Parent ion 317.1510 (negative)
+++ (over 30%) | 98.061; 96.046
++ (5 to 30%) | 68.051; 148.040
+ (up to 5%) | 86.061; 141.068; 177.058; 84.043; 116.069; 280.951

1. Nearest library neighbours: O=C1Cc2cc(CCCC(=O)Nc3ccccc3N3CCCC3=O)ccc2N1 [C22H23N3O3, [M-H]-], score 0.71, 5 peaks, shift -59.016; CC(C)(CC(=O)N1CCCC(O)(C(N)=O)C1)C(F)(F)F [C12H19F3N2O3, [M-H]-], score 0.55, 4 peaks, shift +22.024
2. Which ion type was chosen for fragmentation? [M-H]-
3. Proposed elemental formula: C17H22N2O4
4. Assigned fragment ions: 141.068 C6H9N2O2-; 98.061 C5H8NO-; 96.046 C5H6NO-; 86.061 C4H8NO-; 68.051 C4H6N-
5. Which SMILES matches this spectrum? Cc1oc2ccccc2c1CCNC(=O)N1CCOCC1CO
6. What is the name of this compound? (3R)-3-(hydroxymethyl)-N-[2-(2-methyl-1-benzofuran-3-yl)ethyl]morpholine-4-carboxamide
7. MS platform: Bruker timsTOF Pro 2
8. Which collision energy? 40 eV
9. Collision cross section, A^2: 180.1
